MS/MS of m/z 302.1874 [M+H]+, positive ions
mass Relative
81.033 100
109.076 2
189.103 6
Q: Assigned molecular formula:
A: C17H23N3O2
Q: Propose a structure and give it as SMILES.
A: Cc1cc(C)n(CC(=O)N(Cc2ccco2)C2CCCC2)n1
Q: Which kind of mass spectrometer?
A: Bruker timsTOF Pro 2
Q: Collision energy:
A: 40 eV
Q: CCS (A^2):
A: 172.9
